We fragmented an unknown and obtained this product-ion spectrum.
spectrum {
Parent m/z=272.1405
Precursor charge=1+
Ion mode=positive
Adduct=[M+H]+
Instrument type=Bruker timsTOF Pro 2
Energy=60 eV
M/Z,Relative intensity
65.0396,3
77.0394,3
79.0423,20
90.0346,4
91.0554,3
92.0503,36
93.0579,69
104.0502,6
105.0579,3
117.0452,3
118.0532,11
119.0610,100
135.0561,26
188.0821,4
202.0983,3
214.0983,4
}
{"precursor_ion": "C15H18N3O2+", "formula": "C15H17N3O2", "rdbe": "9", "name": "3-[(5-{2-methyl-7-oxabicyclo[2.2.1]heptan-2-yl}-1,2,4-oxadiazol-3-yl)methyl]pyridine", "smiles": "CC1(c2nc(Cc3cccnc3)no2)CC2CCC1O2"}
